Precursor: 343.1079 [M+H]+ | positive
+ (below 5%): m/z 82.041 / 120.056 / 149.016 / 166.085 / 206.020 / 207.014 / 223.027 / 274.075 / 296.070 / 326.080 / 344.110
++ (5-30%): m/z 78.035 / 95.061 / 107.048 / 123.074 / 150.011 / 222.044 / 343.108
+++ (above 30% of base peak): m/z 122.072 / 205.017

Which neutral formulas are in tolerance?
C13H15F5N2O3 (+1.0 ppm), C16H15ClN6O (+3.0 ppm), C19H19O4P (-4.3 ppm), C13H15FN4O6 (+8.9 ppm); 89 CHNOPSFCl formulas within 10 ppm
Composition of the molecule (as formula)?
C16H15ClN6O
State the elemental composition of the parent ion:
C16H16ClN6O+
MS2 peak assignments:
274.075 C14H13ClN3O+; 222.044 C10H9ClN3O+; 205.017 C10H6ClN2O+; 122.072 C6H8N3+; 78.035 C5H4N+
Inferred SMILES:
O=C(NC1(c2nnc[nH]2)CCC1)c1cc(-c2ccccc2Cl)[nH]n1
MS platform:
Bruker timsTOF Pro 2
CE:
20/40/60 eV combined
CCS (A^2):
184.1
